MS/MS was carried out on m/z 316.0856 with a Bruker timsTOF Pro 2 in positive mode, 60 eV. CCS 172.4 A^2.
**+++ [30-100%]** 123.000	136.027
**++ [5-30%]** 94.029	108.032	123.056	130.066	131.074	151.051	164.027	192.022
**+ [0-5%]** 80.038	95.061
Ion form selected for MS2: [M+H]+. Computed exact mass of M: 315.0775. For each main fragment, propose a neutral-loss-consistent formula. 192.022 C10H7ClNO+, 164.027 C9H7ClN+, 151.051 C7H7N2O2+, 131.074 C9H9N+, 130.066 C9H8N+, 123.056 C6H7N2O+, 95.061 C5H7N2+, 94.029 C5H4NO+. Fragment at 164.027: C9H7ClN+. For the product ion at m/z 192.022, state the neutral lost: C6H8N2O. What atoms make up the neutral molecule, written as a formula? C16H14ClN3O2. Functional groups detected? amide, methoxy, benzene ring, pyridine, indole, aryl chloride. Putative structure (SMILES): COc1ccncc1NC(=O)c1c(Cl)c2ccccc2n1C.
